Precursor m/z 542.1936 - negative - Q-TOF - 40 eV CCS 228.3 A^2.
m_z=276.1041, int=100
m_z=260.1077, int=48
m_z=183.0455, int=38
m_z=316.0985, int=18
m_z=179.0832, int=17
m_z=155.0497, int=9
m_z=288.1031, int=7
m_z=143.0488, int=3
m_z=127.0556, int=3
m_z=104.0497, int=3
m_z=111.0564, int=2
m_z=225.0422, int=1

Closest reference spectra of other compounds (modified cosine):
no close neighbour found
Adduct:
[M+HCOO]-
Calc. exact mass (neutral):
497.1951
Possible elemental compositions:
C29H27N3O5 (+0.7 ppm), C18H33Cl2F4N5O2 (+1.3 ppm), C22H29F6N3OS (+3.7 ppm); 298 CHNOPSFCl formulas within 10 ppm
Candidate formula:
C29H27N3O5
Rings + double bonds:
18
What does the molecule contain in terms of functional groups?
amide; benzene ring; piperazine; furan
Structure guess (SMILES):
O=C(NCc1ccccc1)c1cc2ccccc2cc1OCC(=O)N1CCN(C(=O)c2ccco2)CC1
